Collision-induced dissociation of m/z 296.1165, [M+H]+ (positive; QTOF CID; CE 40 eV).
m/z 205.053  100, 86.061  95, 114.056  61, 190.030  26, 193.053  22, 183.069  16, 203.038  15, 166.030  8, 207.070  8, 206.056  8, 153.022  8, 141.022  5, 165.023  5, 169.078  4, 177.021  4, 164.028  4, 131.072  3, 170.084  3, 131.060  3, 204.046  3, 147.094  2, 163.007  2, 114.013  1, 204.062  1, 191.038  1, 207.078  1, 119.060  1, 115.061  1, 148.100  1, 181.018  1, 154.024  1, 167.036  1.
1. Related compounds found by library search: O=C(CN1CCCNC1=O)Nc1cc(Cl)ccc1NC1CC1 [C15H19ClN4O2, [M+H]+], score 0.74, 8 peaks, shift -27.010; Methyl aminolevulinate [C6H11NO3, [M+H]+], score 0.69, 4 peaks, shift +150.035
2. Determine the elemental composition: C14H18ClN3O2
3. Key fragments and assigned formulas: 205.053 C11H10ClN2+; 114.056 C5H8NO2+; 86.061 C4H8NO+
4. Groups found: amide; aniline nitrogen; benzene ring; aryl chloride
5. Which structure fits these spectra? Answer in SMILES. CC(=O)N(C)CC(=O)Nc1cc(Cl)ccc1NC1CC1
